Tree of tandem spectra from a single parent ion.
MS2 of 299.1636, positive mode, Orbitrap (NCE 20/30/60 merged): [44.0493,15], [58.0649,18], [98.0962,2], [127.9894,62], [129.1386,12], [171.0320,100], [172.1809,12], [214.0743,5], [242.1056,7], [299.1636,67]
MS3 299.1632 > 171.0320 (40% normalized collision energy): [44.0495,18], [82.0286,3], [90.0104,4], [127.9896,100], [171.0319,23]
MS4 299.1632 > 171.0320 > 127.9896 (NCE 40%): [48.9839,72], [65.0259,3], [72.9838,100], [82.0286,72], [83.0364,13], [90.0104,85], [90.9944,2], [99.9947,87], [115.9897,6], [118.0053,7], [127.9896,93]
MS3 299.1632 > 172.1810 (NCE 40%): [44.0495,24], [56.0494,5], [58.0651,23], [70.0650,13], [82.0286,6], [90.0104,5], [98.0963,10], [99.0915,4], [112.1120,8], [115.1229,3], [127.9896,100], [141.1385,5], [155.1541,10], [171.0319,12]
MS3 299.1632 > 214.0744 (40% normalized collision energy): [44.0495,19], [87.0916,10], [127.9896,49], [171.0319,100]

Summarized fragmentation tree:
C14H24ClN4O+ -(C7H16N2)-> C7H8ClN2O+ -(C2H5N)-> C5H3ClNO+
C14H24ClN4O+ -(C5H2ClNO)-> C9H22N3+
C14H24ClN4O+ -(C5H11N)-> C9H13ClN3O+
1. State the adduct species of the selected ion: [M+H]+
2. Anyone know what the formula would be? C14H23ClN4O
3. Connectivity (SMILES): CN1CCN(CCNC(=O)c2cc(Cl)c[nH]2)CC1(C)C
